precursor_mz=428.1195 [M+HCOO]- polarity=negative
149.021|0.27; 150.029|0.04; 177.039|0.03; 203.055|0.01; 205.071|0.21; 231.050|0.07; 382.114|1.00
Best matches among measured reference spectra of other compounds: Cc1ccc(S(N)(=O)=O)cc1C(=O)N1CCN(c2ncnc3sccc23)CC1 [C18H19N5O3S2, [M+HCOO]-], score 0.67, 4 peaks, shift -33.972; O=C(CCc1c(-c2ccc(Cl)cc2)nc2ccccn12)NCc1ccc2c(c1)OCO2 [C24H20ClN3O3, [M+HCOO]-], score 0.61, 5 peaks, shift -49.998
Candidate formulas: C17H21NO9 (-0.9 ppm), C8H18ClF4N9O2 (+1.3 ppm), C16H16F3N5O3 (+2.0 ppm), C13H22F5NO4S (+6.1 ppm), C19H23F2NOS2 (+6.2 ppm); 120 CHNOPSFCl formulas within 10 ppm
What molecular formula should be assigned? C16H16F3N5O3
Annotate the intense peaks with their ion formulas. 382.114 C16H15F3N5O3-; 231.050 C8H6F3N4O-; 205.071 C7H8F3N4-; 150.029 C4H3F3N3-
Rings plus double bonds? 10
Functional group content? amide; tertiary amine; benzene ring; trifluoromethyl
Report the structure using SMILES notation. O=C(CN1CCn2c(nnc2C(F)(F)F)C1)NCc1ccc2c(c1)OCO2
Instrument: Bruker timsTOF Pro 2
Which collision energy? 20/40/60 eV combined
CCS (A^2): 192.2
